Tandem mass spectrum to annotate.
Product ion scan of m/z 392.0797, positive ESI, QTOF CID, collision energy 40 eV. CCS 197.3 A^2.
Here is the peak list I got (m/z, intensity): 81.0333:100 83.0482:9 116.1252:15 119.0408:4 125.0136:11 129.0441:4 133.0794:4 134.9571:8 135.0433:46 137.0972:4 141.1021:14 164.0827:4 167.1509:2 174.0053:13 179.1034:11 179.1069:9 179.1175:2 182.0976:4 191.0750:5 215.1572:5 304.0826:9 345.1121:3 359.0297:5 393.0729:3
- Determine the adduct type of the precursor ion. [M+Na]+
- Monoisotopic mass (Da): 369.0896
- Can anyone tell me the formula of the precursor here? C17H15N5NaO3S+
- Main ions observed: 125.0136 C8HN2+, 83.0482 C5H7O+, 81.0333 C5H5O+
- What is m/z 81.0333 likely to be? C5H5O+
- For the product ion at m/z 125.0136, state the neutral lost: C9H14N3NaO3S
- Chemical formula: C17H15N5O3S
- double_bond_equivalents: 13
- Which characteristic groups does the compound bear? methoxy; thioether; benzene ring; furan
- SMILES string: COc1ccc(-c2nc(CSc3nncn3Cc3ccco3)no2)cc1
